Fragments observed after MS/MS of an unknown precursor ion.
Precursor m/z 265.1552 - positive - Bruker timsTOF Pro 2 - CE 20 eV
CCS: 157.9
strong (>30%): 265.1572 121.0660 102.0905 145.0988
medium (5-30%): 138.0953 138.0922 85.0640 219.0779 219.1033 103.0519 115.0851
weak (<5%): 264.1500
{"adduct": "[M+H]+", "neutral_mass": "264.1474", "precursor_ion": "C14H21N2O3+", "fragments": "145.0988 C6H13N2O2+; 138.0922 C8H12NO+; 121.0660 C8H9O+; 102.0905 C5H12NO+; 85.0640 C5H9O+", "formula": "C14H20N2O3", "smiles": "CC1OCCC1NC(=O)NC(CO)c1ccccc1"}
